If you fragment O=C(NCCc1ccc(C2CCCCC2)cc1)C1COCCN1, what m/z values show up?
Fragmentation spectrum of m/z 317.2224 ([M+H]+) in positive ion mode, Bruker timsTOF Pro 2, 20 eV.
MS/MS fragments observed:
86.061 (56), 187.149 (45), 204.175 (100), 317.223 (100)
